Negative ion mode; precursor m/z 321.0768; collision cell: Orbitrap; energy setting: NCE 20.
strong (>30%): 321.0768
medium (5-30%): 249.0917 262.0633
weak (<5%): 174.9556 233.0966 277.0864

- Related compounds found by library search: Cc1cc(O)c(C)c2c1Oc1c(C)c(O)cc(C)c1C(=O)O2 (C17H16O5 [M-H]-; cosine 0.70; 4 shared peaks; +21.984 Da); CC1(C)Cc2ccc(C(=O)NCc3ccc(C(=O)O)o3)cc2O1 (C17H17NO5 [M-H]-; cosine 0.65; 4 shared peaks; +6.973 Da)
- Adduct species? [M-H]-
- Give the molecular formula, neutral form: C19H14O5
- What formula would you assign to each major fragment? 277.0864 C18H13O3-, 262.0633 C17H10O3-, 249.0917 C17H13O2-
- Double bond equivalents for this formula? 13
- NP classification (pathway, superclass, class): Shikimates and Phenylpropanoids > Diazotetronic acids and derivatives
- Structure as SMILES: COC(=O)C(=C1OC(=O)C(c2ccccc2)=C1O)c1ccccc1
- Can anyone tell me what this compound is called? vulpinic acid
